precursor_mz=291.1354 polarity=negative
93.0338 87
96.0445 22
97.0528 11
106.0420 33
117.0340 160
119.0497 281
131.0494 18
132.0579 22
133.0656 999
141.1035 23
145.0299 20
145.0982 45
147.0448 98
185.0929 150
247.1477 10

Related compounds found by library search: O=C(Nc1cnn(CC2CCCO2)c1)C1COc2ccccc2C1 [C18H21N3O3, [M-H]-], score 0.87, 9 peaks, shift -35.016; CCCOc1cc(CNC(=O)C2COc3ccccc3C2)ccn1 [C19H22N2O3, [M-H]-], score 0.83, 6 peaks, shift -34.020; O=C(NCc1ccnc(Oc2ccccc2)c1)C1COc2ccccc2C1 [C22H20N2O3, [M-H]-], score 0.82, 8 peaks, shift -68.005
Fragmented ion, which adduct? [M-H]-
Which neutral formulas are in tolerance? C15H20N2O4 (+1.3 ppm), C13H25FN2S2 (-5.6 ppm), C16H21FN2S (+5.9 ppm), C6H19F3N8S (+7.3 ppm), C14H23F2O2P (+7.9 ppm); 23 CHNOPSFCl formulas within 10 ppm
Molecular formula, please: C15H20N2O4
Elemental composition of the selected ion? C15H19N2O4-
Write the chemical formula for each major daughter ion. 185.0929 C8H13N2O3-, 147.0448 C9H7O2-, 145.0982 C6H13N2O2-, 133.0656 C9H9O-, 119.0497 C8H7O-, 117.0340 C8H5O-, 106.0420 C7H6O-, 93.0338 C6H5O-
SMILES: CN(C)CCN(CC(=O)O)C(=O)C1Cc2ccccc2O1
Instrument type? Bruker timsTOF Pro 2
Energy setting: 40 eV
Collision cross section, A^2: 186.9
